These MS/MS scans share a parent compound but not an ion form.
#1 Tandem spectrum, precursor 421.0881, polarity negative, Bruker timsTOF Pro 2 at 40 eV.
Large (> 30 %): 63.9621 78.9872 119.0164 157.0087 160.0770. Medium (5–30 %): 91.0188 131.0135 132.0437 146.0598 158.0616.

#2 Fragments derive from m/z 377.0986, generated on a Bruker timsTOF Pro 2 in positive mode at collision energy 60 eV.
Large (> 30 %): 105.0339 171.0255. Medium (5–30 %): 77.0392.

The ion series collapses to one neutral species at 376.0899 from 421.0881 as [M+HCOO]-, 376.0913 from 377.0986 as [M+H]+.
Question: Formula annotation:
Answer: C15H18F2N2O5S
Question: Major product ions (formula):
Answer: from the [M+HCOO]- precursor, 146.0598 C9H8NO-, 119.0164 C4H7O2S-, 91.0188 C6H3O-, 78.9872 CH3O2S-, 63.9621 O2S-
Question: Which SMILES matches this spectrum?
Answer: CNC(=O)CC1CS(=O)(=O)CCN1Cc1cccc2c1OC(F)(F)O2
